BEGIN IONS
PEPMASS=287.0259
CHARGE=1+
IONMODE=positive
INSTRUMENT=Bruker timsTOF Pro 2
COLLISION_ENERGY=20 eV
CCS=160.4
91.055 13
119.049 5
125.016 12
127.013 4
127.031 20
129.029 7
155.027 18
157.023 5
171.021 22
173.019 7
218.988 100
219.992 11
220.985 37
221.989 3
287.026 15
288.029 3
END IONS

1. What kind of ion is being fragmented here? [M+H]+
2. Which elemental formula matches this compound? C11H11ClN2O3S
3. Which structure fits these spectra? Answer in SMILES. COc1cc(C)c(Cl)cc1S(=O)(=O)n1ccnc1
